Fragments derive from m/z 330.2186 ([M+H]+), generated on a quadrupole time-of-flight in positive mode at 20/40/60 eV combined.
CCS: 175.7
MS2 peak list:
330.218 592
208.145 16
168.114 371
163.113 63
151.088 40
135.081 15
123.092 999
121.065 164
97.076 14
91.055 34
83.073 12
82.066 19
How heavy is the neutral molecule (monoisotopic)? 329.2103
Any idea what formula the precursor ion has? C19H28N3O2+
What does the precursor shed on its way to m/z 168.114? C11H14O
Do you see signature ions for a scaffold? 91.055 = benzyl/tropylium
Formula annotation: C19H27N3O2
Count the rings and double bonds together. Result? 8
Please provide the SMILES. COc1cccc(CC(C)(C)NC(=O)C(C)c2c(C)n[nH]c2C)c1
